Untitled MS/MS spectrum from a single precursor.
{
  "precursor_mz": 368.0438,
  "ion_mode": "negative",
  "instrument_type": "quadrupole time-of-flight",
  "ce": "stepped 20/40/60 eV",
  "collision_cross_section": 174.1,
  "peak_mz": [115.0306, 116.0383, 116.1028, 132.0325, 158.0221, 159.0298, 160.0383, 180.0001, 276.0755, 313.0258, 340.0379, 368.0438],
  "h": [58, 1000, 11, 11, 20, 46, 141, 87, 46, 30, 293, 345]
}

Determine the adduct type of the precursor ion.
[M-H]-
Molecular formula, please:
C14H10F3N5O2S
Identity:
3-(1H-1,2,3,4-tetrazol-1-yl)-N-[3-(trifluoromethyl)phenyl]benzene-1-sulfonamide
Write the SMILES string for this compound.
O=S(=O)(Nc1cccc(C(F)(F)F)c1)c1cccc(-n2cnnn2)c1
